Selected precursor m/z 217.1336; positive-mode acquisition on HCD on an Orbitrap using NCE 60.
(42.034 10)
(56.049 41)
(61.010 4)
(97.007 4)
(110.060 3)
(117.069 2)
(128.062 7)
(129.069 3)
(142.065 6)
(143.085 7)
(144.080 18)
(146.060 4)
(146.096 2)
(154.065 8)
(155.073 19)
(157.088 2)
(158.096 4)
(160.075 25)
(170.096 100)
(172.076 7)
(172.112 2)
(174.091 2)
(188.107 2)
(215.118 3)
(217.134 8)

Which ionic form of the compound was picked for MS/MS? [M+H]+
Top-ranked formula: C13H16N2O
What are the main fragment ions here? 170.096 C12H12N+, 160.075 C10H10NO+, 155.073 C11H9N+, 154.065 C11H8N+, 144.080 C10H10N+, 143.085 C11H11+, 56.049 C3H6N+, 42.034 C2H4N+
Sum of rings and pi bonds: 7
Can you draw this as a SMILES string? Cc1ccc2c(c1)NC(=O)C21CCNCC1
